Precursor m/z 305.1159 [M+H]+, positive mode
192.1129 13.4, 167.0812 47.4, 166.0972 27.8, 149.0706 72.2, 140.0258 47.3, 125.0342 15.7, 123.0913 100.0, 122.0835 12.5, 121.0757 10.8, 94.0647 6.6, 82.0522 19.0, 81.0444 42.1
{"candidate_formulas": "C10H22FO7P (-0.3 ppm), C15H17ClN4O (-1.5 ppm), C12H20N2O5S (-2.2 ppm); 27 CHNOPSFCl formulas within 5 ppm", "formula": "C15H17ClN4O", "rdbe": "9", "groups": "amide, pyridine, imidazole, aryl chloride", "smiles": "CC(NC(=O)c1cnc2n1CCCC2)c1ccc(Cl)cn1", "instrument": "Orbitrap ID-X", "collision_energy": "NCE 60%"}
